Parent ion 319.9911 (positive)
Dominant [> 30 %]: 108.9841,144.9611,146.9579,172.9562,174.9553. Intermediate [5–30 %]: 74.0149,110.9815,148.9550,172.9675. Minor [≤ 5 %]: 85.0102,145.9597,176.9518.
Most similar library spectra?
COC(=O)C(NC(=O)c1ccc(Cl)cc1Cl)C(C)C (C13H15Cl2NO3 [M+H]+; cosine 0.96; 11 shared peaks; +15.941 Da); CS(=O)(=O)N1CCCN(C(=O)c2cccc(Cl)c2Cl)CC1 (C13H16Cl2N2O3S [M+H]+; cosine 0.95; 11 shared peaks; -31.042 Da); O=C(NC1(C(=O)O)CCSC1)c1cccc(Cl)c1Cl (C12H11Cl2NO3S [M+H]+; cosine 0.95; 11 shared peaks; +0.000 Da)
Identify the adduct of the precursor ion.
[M+H]+
What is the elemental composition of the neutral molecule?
C12H11Cl2NO3S
Annotated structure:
O=C(NC1(C(=O)O)CCSC1)c1ccc(Cl)cc1Cl
Instrument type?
Bruker timsTOF Pro 2
Which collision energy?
60 eV
Collision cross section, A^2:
162.8
